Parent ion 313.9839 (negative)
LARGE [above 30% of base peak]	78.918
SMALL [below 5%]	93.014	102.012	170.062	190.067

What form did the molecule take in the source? [M-H]-. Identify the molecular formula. C12H11BrFNO3. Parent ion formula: C12H10BrFNO3-. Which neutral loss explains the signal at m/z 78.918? C12H10FNO3. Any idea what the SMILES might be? O=C(O)C1CCCN1C(=O)c1cc(F)cc(Br)c1. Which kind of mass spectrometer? Bruker timsTOF Pro 2. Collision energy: 60 eV. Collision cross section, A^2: 221.8.
